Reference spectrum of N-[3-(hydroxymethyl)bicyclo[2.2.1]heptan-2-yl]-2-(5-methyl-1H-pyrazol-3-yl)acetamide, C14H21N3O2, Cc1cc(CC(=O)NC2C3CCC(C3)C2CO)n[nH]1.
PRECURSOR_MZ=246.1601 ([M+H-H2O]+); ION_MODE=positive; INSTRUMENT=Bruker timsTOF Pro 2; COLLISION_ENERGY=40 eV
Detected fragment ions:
Dominant [> 30 %] at m/z 79.055	95.061	107.086	122.072.
Intermediate [5–30 %] at m/z 77.039	81.070	91.055	123.056.
CCS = 154.3
